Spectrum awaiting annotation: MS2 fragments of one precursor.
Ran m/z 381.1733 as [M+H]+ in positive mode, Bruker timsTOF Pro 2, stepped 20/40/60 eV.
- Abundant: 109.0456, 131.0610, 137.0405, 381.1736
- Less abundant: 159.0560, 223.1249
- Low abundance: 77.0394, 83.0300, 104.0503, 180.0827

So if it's [M+H]+, the molecule itself is 381.1733 - 1.0073 = 380.1660 Da.
Formula: C21H21FN4O2, +3.1 ppm, RDBE 13 (one of 89 candidates at 10 ppm).
Breaking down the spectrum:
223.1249 C12H16FN2O+, loss of C9H6N2O
137.0405 C8H6FO+, loss of C13H16N4O
109.0456 C7H6F+, loss of C14H16N4O2; fluorobenzyl
Pretty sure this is Cc1ccc(C(=O)N2CCN(C(=O)Cc3n[nH]c4ccccc34)CC2)cc1F - formula checks out as C21H21FN4O2.
